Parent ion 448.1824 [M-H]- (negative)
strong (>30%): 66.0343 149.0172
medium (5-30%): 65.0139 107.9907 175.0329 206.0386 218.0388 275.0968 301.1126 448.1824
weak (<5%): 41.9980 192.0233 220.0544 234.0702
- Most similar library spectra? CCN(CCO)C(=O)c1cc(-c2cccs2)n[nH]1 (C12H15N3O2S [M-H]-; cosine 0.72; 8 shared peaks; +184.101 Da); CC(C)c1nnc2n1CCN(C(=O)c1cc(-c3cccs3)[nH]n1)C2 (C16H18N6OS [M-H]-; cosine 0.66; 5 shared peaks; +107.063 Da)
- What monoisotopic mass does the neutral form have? 449.1885
- Possible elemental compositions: C29H24FN3O (-1.5 ppm), C24H27N5O2S (+2.5 ppm), C19H35Cl2F2NO4 (-3.2 ppm); 81 CHNOPSFCl formulas within 5 ppm
- Anyone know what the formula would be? C24H27N5O2S
- Elemental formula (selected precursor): C24H26N5O2S-
- Major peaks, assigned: 301.1126 C15H17N4OS-; 275.0968 C13H15N4OS-; 218.0388 C10H8N3OS-; 206.0386 C9H8N3OS-; 149.0172 C7H5N2S-; 66.0343 C4H4N-; 65.0139 C3HN2-; 41.9980 CNO-
- Identify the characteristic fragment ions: 41.9980 = cyanate
- Structure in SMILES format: O=C(c1cc(-c2cccs2)[nH]n1)N1CCCN(C2CCN(Cc3ccccc3)C2=O)CC1
- Identify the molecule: 1-BENZYL-3-{4-[3-(THIOPHEN-2-YL)-1H-PYRAZOLE-5-CARBONYL]-1,4-DIAZEPAN-1-YL}PYRROLIDIN-2-ONE
- Which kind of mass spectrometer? Orbitrap ID-X
- Collision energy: NCE 60%
